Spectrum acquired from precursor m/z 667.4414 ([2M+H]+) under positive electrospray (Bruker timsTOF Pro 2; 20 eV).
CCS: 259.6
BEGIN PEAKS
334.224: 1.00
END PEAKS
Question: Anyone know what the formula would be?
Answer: C17H27N5O2
